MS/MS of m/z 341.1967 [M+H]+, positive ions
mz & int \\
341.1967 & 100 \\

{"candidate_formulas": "C19H32OS2 (-0.1 ppm), C16H28ClF3N2 (+0.3 ppm), C19H24N4O2 (-1.5 ppm); 20 CHNOPSFCl formulas within 5 ppm", "formula": "C19H24N4O2", "instrument": "Orbitrap ID-X", "collision_energy": "NCE 20%"}
